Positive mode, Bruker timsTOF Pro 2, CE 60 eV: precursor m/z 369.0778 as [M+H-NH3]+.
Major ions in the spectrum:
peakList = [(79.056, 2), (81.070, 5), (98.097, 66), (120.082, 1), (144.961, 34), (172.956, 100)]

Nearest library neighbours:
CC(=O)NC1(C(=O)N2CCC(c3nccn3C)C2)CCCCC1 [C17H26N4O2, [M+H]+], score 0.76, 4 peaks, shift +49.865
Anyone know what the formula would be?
C17H21Cl2N3O3
Annotated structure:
CC(NC(=O)c1cccc(Cl)c1Cl)C(=O)NC1(C(N)=O)CCCCC1
